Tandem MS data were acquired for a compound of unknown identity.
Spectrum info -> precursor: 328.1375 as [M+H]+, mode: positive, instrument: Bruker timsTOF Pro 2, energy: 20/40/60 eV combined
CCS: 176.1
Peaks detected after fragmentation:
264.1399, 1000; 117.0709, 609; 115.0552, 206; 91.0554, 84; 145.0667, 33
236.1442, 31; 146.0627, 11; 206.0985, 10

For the [M+H]+ case the neutral comes to 328.1375 - 1.0073 = 327.1302 Da.
How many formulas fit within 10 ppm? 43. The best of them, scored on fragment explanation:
C13H20F3NO5 +2.6 ppm, 100%
C19H21NO2S +2.8 ppm, 100%
C11H17F4N5O2 -4.9 ppm, 100%
The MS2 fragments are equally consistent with C19H21NO2S and with C13H20F3NO5; C19H21NO2S is the formula (+2.8 ppm, RDBE 10).
Annotated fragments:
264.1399 C18H18NO+, loss of CH4OS
236.1442 C17H18N+, loss of C2H4O2S
117.0709 C9H9+, loss of C10H13NO2S
115.0552 C9H7+, loss of C10H15NO2S
91.0554 C7H7+, loss of C12H15NO2S; benzyl/tropylium
Cleavage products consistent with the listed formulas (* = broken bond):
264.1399 *Cc1cccc(NC(=O)C2(c3ccccc3)CC2)c1C
117.0709 *C1(c2ccccc2)CC1
115.0552 *C1(c2ccccc2)CC1
91.0554 *c1cccc(*)c1C
Candidate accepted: Cc1c(CS(C)=O)cccc1NC(=O)C1(c2ccccc2)CC1, C19H21NO2S.
